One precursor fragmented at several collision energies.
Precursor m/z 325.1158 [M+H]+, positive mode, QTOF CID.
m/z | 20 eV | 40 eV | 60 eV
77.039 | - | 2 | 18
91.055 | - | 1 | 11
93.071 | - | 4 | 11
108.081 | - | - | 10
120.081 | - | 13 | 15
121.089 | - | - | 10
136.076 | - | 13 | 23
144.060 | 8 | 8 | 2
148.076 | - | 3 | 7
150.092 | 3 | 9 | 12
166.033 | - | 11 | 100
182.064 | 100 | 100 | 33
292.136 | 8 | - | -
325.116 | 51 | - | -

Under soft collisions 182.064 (C9H12NOS+) leads; under hard collisions 166.033 (C8H8NOS+) leads.
fragments: 182.064 C9H12NOS+; 166.033 C8H8NOS+; 150.092 C9H12NO+; 136.076 C8H10NO+; 120.081 C8H10N+; 91.055 C7H7+
formula: C14H20N4OS2
smiles: CCCNc1nnc(SCc2ncc(C)c(OC)c2C)s1
